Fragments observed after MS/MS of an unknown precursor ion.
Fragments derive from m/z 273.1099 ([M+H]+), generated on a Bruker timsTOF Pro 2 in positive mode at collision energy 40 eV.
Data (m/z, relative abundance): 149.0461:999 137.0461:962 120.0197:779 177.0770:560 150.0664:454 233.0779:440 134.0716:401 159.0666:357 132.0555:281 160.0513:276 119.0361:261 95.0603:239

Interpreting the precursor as [M+H]+ gives M = 273.1099 - 1.0073, i.e. 272.1026 Da.
Searched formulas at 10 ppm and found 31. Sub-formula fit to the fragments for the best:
C12H12N6O2 +1.7 ppm, 96%
C9H13FN6O3 -2.5 ppm, 82%
C7H13ClN10 +4.8 ppm, 80%
On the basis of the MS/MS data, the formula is C12H12N6O2 (+1.7 ppm; 10 rings and double bonds).
Explaining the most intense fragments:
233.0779 C9H9N6O2+, loss of C3H4
177.0770 C8H9N4O+, loss of C4H4N2O
160.0513 C8H6N3O+, loss of C4H7N3O
159.0666 C8H7N4+, loss of C4H6N2O2
149.0461 C6H5N4O+, loss of C6H8N2O
137.0461 C5H5N4O+, loss of C7H8N2O
120.0197 C5H2N3O+, loss of C7H11N3O
The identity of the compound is Cc1nc(Cn2cnc3c(cnn3C3CC3)c2=O)no1, formula C12H12N6O2.
